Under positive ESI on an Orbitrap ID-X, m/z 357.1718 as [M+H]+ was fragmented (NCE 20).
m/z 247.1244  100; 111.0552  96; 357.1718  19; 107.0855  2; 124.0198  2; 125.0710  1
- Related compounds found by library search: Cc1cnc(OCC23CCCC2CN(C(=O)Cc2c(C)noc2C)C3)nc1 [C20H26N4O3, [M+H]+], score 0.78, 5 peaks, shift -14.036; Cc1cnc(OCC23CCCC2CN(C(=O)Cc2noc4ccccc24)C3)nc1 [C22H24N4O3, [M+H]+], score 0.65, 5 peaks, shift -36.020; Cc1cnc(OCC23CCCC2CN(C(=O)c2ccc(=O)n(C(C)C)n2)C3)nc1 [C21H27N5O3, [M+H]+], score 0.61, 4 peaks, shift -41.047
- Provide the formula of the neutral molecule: C19H21FN4O2
- Report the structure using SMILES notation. Cc1cnc(OCC23CCCC2CN(C(=O)c2ccncc2F)C3)nc1
